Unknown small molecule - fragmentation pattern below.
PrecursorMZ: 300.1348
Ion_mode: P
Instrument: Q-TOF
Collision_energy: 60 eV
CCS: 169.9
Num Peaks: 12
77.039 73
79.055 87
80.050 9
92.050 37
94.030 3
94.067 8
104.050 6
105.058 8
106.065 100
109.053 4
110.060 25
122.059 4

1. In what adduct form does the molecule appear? [M+H]+
2. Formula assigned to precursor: C16H18N3O3+
3. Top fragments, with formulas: 106.065 C7H8N+, 79.055 C6H7+, 77.039 C6H5+
4. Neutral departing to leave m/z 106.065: C9H10N2O3
5. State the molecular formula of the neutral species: C16H17N3O3
6. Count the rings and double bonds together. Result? 10
7. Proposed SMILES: NC(=O)COc1cccc(NC(=O)c2cc[nH]c2C2CC2)c1
